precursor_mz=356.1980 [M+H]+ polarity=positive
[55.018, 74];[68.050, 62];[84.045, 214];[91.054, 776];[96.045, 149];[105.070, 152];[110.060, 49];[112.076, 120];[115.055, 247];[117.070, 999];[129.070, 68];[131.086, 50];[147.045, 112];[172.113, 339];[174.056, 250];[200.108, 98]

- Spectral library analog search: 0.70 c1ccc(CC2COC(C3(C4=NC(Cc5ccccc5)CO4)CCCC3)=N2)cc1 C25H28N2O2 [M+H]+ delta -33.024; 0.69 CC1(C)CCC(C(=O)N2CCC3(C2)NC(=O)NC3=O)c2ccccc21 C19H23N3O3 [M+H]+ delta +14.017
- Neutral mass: 355.1896
- What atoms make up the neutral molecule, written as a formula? C20H25N3O3
- Formula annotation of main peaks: 174.056 C10H8NO2+; 172.113 C12H14N+; 117.070 C9H9+; 115.055 C9H7+; 91.054 C7H7+
- Loss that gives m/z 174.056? C10H18N2O
- In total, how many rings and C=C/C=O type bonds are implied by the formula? 10
- Functional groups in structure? amide; lactam; benzene ring
- What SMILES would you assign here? CC1(C(=O)NC2CC(=O)N(C3CC3c3ccccc3)C2)CCC(=O)NC1
- Which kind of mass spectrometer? Orbitrap ID-X
- Collision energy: NCE 60
